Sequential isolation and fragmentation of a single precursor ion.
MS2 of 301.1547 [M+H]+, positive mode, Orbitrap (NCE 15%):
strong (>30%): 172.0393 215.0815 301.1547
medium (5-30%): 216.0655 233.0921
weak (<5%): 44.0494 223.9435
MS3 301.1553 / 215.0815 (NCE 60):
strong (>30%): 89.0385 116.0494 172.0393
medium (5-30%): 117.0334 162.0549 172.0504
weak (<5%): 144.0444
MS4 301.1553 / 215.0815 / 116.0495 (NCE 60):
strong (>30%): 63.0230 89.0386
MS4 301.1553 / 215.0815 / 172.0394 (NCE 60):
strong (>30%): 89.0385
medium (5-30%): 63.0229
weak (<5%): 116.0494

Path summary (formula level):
C17H21N2O3+, minus C5H10O gives C12H11N2O2+, minus C4H5NO2 gives C8H6N+
C17H21N2O3+, minus C5H10O gives C12H11N2O2+, minus C2H5N gives C10H6NO2+
Q: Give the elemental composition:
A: C17H20N2O3
Q: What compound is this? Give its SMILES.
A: CCC1(C)COCCN1C(=O)c1ccc(-c2cnco2)cc1
Q: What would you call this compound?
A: 3-ethyl-3-methyl-4-[4-(1,3-oxazol-5-yl)benzoyl]morpholine
